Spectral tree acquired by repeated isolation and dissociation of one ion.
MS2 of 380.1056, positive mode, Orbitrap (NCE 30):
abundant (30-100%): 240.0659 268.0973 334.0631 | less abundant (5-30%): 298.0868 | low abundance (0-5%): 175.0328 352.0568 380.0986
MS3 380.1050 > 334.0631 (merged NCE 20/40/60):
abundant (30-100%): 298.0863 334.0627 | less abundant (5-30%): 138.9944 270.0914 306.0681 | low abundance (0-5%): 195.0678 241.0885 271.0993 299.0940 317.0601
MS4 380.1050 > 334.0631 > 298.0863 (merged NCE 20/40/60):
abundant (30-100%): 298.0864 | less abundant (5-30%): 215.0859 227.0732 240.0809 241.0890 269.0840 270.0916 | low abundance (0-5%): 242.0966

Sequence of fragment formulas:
C22H19ClNO3+ -(C2H6O)-> C20H13ClNO2+ -(ClH)-> C20H12NO2+
adduct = [M+H]+
formula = C22H18ClNO3
smiles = CCOC(=O)C1=C(C)NC2=C(C(=O)c3ccccc32)C1c1cccc(Cl)c1
